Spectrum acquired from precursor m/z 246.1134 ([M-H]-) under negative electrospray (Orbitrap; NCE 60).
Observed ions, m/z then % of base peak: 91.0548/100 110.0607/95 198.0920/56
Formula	C14H17NO3
Groups	carboxylic acid; amide; benzene ring; piperidine
Smiles	Cc1ccccc1C(=O)N1CCCCC1C(=O)O
Name	1-(2-METHYLBENZOYL)PIPERIDINE-2-CARBOXYLIC ACID
